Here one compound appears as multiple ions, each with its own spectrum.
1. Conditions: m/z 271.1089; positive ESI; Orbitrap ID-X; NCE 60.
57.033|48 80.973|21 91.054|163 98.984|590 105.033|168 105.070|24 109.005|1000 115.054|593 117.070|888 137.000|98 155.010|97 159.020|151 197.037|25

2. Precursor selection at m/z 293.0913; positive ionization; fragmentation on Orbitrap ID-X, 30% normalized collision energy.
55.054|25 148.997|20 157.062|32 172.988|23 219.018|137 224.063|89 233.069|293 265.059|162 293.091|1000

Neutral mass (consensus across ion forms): 270.1016 from 271.1089 as [M+H]+; 270.1021 from 293.0913 as [M+Na]+
{"formula": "C13H19O4P", "fragments": "from the [M+Na]+ precursor, 265.059 C11H15NaO4P+, 219.018 C9H9NaO3P+, 157.062 C9H10NaO+", "smiles": "CCOP(=O)(OCC)C(C)C(=O)c1ccccc1"}
